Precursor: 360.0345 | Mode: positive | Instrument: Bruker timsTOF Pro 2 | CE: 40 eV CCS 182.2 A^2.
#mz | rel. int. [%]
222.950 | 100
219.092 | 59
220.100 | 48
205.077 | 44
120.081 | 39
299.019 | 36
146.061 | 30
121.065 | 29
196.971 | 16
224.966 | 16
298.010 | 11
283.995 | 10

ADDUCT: [M+H]+
FORMULA: C16H14BrN3O2
NAME: 5-bromo-N-{[3-(hydroxymethyl)phenyl]methyl}-1H-pyrrolo[2,3-b]pyridine-3-carboxamide
SMILES: c1cc(CO)cc(CNC(=O)c2c[nH]c3ncc(Br)cc23)c1
